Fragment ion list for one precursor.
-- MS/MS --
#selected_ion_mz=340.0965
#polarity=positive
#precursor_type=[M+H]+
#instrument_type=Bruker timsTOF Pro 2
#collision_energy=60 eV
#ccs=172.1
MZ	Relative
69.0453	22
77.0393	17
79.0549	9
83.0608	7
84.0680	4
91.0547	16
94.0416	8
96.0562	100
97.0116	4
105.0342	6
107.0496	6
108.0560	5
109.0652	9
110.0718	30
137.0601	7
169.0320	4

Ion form [M+H]+; neutral M computed as 340.0965 - 1.0073 = 339.0892.
Elemental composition C14H17N3O5S (+1.0 ppm, RDBE 8), picked from 85 formulas within 10 ppm.
Main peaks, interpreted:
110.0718 C5H8N3+, loss of C9H10O5S
109.0652 C7H9O+, loss of C7H9N3O4S
96.0562 C4H6N3+, loss of C10H12O5S
94.0416 C4H4N3+, loss of C10H14O5S
91.0547 C7H7+, loss of C7H11N3O5S; benzyl/tropylium
83.0608 C4H7N2+, loss of C10H11NO5S
79.0549 C6H7+, loss of C8H11N3O5S
77.0393 C6H5+, loss of C8H13N3O5S; phenyl
69.0453 C3H5N2+, loss of C11H13NO5S
Fragmentation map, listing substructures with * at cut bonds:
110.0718 *Nc1cnn(CC)c1
109.0652 *c1ccc(OC)c(*)c1
96.0562 *Cn1cc(N*)cn1
94.0416 *Cn1cc(N*)cn1
The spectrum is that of 2-{5-[(1-ethyl-1H-pyrazol-4-yl)sulfamoyl]-2-methoxyphenyl}acetic acid, C14H17N3O5S, SMILES COc1ccc(S(=O)(=O)Nc2cnn(CC)c2)cc1CC(=O)O.
